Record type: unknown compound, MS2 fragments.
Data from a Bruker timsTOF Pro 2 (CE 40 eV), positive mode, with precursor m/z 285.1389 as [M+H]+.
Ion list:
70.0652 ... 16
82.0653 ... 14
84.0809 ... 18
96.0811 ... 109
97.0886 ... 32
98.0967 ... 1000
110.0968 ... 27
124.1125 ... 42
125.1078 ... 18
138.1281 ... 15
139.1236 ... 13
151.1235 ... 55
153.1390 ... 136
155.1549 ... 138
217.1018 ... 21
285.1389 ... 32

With [M+H]+ as the ion type, we get M = 285.1389 - 1.0073 = 284.1316.
Of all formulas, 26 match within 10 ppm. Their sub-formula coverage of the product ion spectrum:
C12H20N4O2S +3.3 ppm, 100%
C14H18F2N2O2 -7.1 ppm, 99%
C14H21ClN2O2 +8.7 ppm, 99%
C13H21N2O3P +9.3 ppm, 100%
Fragment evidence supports C12H20N4O2S and C13H21N2O3P equally; accepted formula C12H20N4O2S at +3.3 ppm with RDBE 5.
Diagnostic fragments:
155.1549 C9H19N2+, loss of C3H2N2O2S
153.1390 C9H17N2+, loss of C3H4N2O2S
151.1235 C9H15N2+, loss of C3H6N2O2S
98.0967 C6H12N+, loss of C6H9N3O2S
96.0811 C6H10N+, loss of C6H11N3O2S
Product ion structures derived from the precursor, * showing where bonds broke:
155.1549 *N1CC2CCCCN2CC1C
153.1390 *N1CC2CCCCN2CC1C
151.1235 *N1CC2CCCCN2CC1C
Candidate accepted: CC1CN2CCCCC2CN1S(=O)(=O)c1ncc[nH]1, C12H20N4O2S.
